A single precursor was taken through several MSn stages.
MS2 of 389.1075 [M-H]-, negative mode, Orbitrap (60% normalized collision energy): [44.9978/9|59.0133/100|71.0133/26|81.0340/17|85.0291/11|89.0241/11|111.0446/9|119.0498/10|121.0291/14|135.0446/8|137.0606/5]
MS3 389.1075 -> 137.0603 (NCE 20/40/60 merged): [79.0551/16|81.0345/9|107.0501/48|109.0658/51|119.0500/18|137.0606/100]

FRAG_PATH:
C16H21O11- -(C8H12O9)-> C8H9O2-
Question: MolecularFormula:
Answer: C16H22O11
Question: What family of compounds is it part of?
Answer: Lipids and lipid-like molecules > Prenol lipids > Terpene glycosides
Question: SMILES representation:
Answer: O=C(O)C1=COC(OC2OC(CO)C(O)C(O)C2O)C2C(CO)=CC(O)C12
Question: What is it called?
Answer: Deacetylasperulosidic acid
Question: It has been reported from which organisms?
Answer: Paederia scandens, Paederia foetida, Morinda citrifolia and others
